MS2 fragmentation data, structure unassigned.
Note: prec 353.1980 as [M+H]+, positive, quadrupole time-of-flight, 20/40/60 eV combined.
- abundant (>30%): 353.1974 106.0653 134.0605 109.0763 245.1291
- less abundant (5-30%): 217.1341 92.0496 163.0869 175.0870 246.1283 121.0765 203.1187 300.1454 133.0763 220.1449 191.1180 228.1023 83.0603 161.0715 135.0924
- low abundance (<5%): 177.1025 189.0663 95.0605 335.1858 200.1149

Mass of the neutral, [M+H]+ basis: 353.1980 - 1.0073 = 352.1907 Da
Q: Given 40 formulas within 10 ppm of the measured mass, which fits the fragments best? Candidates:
C17H25FN4O3 -1.0 ppm, 96%
C20H24N4O2 +2.3 ppm, 97%
C15H25ClN8 +4.7 ppm, 94%
C13H21FN10O +6.6 ppm, 97%
C17H28N4O2S -7.3 ppm, 95%
Parsimony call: C20H24N4O2 (+2.3 ppm, RDBE 11) beats C13H21FN10O, which covers the fragments equally but needs more heteroatom kinds.
Can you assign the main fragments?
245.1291 C14H17N2O2+, loss of C6H8N2
217.1341 C13H17N2O+, loss of C7H8N2O
134.0605 C8H8NO+, loss of C12H17N3O
109.0763 C6H9N2+, loss of C14H16N2O2
106.0653 C7H8N+, loss of C13H17N3O2
Fragment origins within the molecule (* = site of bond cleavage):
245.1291 *C(=O)C1CCCN(Cc2ccc(C(N)=O)cc2)C1
217.1341 *C1CCCN(Cc2ccc(C(N)=O)cc2)C1
134.0605 *Cc1ccc(C(N)=O)cc1
109.0763 *Nc1ncccc1C
Verdict: Cc1cccnc1NC(=O)C1CCCN(Cc2ccc(C(N)=O)cc2)C1 (formula C20H24N4O2).
